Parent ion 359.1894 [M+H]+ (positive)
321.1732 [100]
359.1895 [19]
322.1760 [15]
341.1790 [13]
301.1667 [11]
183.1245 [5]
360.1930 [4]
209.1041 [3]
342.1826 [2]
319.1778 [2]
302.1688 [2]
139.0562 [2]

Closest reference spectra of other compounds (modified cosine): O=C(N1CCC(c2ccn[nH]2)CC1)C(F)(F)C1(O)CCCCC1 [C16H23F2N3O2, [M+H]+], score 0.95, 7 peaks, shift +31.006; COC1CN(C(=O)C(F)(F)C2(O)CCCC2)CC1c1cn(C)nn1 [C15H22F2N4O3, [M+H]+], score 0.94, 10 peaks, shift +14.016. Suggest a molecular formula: C16H24F2N4O3. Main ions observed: 341.1790 C16H23F2N4O2+; 183.1245 C8H15N4O+. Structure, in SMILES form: Cn1cc(C2CN(C(=O)C(F)(F)C3(O)CCCCC3)CC2OC)nn1. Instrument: Bruker timsTOF Pro 2. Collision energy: 20 eV. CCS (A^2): 179.8.
